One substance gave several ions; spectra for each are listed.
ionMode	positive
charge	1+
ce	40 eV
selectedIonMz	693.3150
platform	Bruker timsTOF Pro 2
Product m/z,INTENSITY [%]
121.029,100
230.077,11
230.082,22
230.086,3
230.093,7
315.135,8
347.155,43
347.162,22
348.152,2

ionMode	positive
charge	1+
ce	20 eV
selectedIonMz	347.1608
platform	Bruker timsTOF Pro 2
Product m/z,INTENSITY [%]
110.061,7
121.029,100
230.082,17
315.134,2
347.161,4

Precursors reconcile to 346.1539 from 693.3150 as [2M+H]+, 346.1535 from 347.1608 as [M+H]+.
formula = C18H22N2O5
fragments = from the [2M+H]+ precursor, 315.135 C17H19N2O4+, 230.082 C13H12NO3+, 121.029 C7H5O2+
smiles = COC(=O)CCN(C)C(=O)c1ccc(OCc2c(C)noc2C)cc1
